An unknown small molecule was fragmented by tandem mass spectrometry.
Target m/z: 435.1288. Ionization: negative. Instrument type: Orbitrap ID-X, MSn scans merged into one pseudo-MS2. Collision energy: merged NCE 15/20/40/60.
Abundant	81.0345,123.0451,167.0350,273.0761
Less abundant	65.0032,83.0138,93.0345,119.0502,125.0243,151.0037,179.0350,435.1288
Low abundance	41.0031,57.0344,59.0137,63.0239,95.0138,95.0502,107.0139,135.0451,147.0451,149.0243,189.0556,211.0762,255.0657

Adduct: [M-H]-
Neutral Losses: C6H10O5 (an anhydrohexose) to 273.0761
Formula: C21H24O10
Smiles: O=C(CCc1ccc(O)cc1)c1c(O)cc(O)cc1OC1OC(CO)C(O)C(O)C1O
Name: Phlorizin
